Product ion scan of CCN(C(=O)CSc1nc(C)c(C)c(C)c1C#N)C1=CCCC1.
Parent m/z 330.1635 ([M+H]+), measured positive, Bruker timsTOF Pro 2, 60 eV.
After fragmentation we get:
	191.0643   74
	164.0536   8
	147.0921   32
	145.0766   100
	118.0656   87
	116.0501   26
	112.1126   16
	91.0545   30
Collision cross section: 182.9
